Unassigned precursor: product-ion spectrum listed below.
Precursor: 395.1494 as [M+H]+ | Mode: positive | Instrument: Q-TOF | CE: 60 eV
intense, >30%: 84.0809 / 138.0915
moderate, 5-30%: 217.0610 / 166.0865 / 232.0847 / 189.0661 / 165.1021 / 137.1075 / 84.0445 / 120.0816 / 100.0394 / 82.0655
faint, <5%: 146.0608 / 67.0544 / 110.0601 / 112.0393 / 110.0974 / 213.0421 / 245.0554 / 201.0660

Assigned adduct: [M+H]+. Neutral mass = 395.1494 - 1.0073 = 394.1421 Da.
Formula: C18H23ClN4O4, +3.4 ppm, RDBE 9 (one of 145 candidates at 10 ppm).
MS2 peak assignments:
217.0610 C11H9N2O3+, loss of C7H15ClN2O
189.0661 C10H9N2O2+, loss of C8H15ClN2O2
138.0915 C8H12NO+, loss of C10H12ClN3O3
137.1075 C8H13N2+, loss of C10H11ClN2O4
84.0809 C5H10N+, loss of C13H14ClN3O4; tetrahydropyridinium (piperidine type)
So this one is 1-(3-aminopiperidin-1-yl)-3-[3-(3-chloro-4,5-dimethoxyphenyl)-1,2,4-oxadiazol-5-yl]propan-1-one, C18H23ClN4O4, with SMILES COc1cc(-c2noc(CCC(=O)N3CCCC(N)C3)n2)cc(Cl)c1OC.
